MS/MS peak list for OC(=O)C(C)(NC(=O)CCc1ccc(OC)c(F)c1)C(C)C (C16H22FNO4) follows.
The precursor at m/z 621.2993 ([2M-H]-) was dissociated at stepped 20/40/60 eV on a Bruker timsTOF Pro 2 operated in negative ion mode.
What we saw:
major (>30%): 310.1464. moderate (5-30%): 130.0878, 266.1562. minor (<5%): 137.0409.
Collision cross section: 241.6
